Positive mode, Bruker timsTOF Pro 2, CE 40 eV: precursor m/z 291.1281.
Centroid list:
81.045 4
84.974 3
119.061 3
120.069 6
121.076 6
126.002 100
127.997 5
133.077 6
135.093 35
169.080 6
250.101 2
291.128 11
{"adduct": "[M+H]+", "formula": "C14H18N4OS", "groups": "amide, imidazole", "smiles": "Cc1nscc1C(=O)N(C)CC1CCc2nccn2C1", "name": "N-({5H,6H,7H,8H-imidazo[1,2-a]pyridin-6-yl}methyl)-N,3-dimethyl-1,2-thiazole-4-carboxamide"}
